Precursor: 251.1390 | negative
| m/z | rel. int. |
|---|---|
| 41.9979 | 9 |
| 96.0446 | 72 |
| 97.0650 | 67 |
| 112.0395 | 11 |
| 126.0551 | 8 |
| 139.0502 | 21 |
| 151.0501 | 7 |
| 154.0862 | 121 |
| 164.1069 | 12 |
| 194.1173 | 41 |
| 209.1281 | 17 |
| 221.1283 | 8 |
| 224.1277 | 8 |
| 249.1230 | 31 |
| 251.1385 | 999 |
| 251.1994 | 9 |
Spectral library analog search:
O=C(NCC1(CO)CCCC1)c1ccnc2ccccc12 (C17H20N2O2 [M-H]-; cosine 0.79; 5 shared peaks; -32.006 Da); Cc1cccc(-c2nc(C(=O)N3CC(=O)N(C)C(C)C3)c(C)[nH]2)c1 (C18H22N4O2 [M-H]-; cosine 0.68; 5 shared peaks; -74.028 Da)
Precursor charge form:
[M-H]-
Candidate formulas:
C7H21N6O2P (-0.3 ppm), C8H21ClN6O (-1.0 ppm), C13H23ClF2 (+2.5 ppm), C11H22F2N2S (-3.6 ppm), C13H20N2O3 (-4.4 ppm)
Chemical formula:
C13H20N2O3
Exercise: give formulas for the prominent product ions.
154.0862 C8H12NO2-, 97.0650 C6H9O-, 96.0446 C5H6NO-
Which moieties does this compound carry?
amide; alcohol
Identify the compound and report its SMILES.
Cc1noc(C)c1C(=O)NCC1(CO)CCCC1
Which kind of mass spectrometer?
Orbitrap ID-X
CE:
NCE 20
